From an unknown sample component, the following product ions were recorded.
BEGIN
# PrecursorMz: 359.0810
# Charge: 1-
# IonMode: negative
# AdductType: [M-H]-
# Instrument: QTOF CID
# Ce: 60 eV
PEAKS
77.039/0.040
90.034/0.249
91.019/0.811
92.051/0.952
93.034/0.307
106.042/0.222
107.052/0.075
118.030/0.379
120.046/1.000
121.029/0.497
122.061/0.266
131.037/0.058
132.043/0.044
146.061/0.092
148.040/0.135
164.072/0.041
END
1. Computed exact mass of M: 360.0877
2. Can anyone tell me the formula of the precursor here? C18H16ClN2O4-
3. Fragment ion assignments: 121.029 C7H5O2-, 120.046 C7H6NO-, 118.030 C7H4NO-, 92.051 C6H6N-, 91.019 C6H3O-
4. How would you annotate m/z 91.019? C6H3O-
5. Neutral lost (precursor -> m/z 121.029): C11H11ClN2O2
6. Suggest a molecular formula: C18H17ClN2O4
7. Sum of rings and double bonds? 11
8. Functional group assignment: amide, benzene ring, aryl chloride
9. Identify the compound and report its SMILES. O=C(CCNC(=O)c1ccc(Cl)cc1)NCc1ccc2c(c1)OCO2
